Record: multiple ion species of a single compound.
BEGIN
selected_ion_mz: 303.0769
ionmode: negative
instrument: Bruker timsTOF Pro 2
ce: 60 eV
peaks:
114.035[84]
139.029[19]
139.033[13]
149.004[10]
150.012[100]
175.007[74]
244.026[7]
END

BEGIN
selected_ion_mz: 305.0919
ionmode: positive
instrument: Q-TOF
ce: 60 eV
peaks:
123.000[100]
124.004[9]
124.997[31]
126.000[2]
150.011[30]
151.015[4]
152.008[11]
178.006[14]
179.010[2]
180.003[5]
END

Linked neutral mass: 304.0842 from 303.0769 as [M-H]-; 304.0846 from 305.0919 as [M+H]+
Give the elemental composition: C13H13ClN6O
Which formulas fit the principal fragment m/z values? from the [M+H]+ precursor, 178.006 C9H5ClNO+; 150.011 C8H5ClN+
Structure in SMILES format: CC(NC(=O)c1cc2ccc(Cl)cc2[nH]1)c1nnnn1C
